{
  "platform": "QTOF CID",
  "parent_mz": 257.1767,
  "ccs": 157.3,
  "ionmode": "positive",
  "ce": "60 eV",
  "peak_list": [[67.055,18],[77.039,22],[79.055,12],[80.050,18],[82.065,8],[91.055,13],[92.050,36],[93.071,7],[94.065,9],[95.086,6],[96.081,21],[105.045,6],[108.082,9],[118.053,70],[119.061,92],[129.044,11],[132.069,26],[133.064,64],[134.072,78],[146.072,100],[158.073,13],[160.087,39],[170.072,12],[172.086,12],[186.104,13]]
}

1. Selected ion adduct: [M+H]+
2. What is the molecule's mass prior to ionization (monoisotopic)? 256.1688
3. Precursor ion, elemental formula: C15H21N4+
4. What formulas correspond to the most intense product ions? 160.087 C9H10N3+; 146.072 C8H8N3+; 134.072 C7H8N3+; 133.064 C7H7N3+; 119.061 C7H7N2+; 118.053 C7H6N2+; 92.050 C6H6N+; 77.039 C6H5+
5. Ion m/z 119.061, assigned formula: C7H7N2+
6. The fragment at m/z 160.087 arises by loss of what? C6H11N
7. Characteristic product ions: 77.039 = phenyl
8. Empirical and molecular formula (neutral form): C15H20N4
9. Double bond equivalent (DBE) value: 8
10. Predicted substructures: secondary amine, aniline nitrogen, benzene ring, piperidine, pyrrolidine, imidazole
11. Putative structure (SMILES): c1ccc2[nH]c(N3CCCC4(CCNC4)C3)nc2c1
